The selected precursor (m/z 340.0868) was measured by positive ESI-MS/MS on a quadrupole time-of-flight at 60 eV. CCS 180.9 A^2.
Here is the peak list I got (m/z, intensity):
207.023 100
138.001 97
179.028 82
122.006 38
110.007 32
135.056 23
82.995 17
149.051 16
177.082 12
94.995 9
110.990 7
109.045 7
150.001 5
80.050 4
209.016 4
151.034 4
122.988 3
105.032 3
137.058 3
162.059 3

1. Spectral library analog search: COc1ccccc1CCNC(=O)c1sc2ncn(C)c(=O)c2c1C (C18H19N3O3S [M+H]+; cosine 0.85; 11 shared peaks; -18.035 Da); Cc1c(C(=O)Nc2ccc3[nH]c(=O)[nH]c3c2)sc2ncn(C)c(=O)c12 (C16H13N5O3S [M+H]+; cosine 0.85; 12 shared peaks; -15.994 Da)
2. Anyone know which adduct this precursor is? [M+H]+
3. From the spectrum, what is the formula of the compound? C16H13N5O2S
4. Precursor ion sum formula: C16H14N5O2S+
5. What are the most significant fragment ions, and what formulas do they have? 207.023 C9H7N2O2S+, 179.028 C8H7N2OS+, 151.034 C7H7N2S+, 150.001 C7H4NOS+
6. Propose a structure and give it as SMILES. Cc1c(C(=O)Nc2nc3ccccc3[nH]2)sc2ncn(C)c(=O)c12
